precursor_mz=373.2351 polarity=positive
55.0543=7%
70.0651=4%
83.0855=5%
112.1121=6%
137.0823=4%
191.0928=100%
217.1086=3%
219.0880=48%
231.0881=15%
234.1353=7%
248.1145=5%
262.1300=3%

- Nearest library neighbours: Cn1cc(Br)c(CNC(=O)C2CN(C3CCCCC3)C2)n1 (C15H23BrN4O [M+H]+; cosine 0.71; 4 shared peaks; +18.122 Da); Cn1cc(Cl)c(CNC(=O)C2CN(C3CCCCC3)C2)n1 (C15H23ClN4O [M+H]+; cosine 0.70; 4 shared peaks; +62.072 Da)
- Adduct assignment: [M+H]+
- Neutral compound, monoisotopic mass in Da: 372.2274
- Formulas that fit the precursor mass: C19H28N6O2 (+1.2 ppm), C15H33FN2O7 (+1.7 ppm), C19H36N2OS2 (+2.5 ppm), C11H32N8O4S (+3.0 ppm); 20 CHNOPSFCl formulas within 5 ppm
- Write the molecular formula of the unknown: C19H28N6O2
- Structure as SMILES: O=C(Nc1cnc(N2CCNCC2)nc1)C1CC(=O)N(C2CCCCC2)C1
- MS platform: Orbitrap ID-X
- CE: NCE 60%
